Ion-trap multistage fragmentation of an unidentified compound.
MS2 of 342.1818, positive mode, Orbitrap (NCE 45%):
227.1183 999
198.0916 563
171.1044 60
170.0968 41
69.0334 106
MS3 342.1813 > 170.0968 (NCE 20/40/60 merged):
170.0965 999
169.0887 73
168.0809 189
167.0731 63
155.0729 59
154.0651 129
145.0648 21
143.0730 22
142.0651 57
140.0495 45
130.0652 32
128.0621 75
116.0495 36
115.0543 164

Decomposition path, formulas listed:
C19H24N3O3+ -(C7H12N2O3)-> C12H12N+
1. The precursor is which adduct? [M+H]+
2. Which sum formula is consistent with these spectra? C19H23N3O3
3. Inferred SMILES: CCc1nc2ccccc2c(C(=O)NCC(=O)N2CCOCC2)c1C
